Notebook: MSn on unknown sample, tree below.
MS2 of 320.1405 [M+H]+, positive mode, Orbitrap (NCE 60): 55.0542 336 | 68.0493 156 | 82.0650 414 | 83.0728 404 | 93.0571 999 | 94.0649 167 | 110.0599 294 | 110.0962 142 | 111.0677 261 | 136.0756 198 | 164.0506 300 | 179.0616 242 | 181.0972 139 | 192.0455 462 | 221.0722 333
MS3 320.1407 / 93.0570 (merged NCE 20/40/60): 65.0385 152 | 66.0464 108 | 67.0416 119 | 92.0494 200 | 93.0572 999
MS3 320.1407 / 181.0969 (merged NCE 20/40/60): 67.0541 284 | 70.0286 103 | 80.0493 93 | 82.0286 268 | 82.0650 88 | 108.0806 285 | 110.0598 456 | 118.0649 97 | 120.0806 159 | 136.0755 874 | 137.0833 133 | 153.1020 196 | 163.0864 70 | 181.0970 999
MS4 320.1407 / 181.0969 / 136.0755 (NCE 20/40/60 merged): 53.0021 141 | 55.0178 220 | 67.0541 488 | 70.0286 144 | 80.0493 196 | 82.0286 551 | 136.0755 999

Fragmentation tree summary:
C16H19FN3O3+, minus C10H12FN2O3 gives C6H7N+
C16H19FN3O3+, minus C7H6FNO gives C9H13N2O2+, minus CH3NO gives C8H10NO+
Predicted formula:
C16H18FN3O3
SMILES:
NC(=O)C1CCN(C2CC(=O)N(c3cccc(F)c3)C2=O)CC1
Identify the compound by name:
1-[1-(3-fluorophenyl)-2,5-dioxopyrrolidin-3-yl]piperidine-4-carboxamide
